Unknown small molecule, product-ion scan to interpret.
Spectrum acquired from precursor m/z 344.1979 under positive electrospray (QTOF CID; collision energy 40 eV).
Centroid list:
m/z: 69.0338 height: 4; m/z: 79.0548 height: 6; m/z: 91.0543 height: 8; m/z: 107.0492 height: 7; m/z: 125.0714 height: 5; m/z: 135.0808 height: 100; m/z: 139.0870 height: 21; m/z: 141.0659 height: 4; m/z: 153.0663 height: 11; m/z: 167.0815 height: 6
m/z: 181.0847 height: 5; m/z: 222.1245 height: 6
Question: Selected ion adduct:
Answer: [M+H]+
Question: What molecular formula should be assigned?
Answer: C19H25N3O3
Question: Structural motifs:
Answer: tertiary amine, furan, pyrimidine
Question: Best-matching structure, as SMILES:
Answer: O=c1n(C)c(CN(Cc2ccc(C3CC3C)o2)C2CC2)cc(=O)n1C
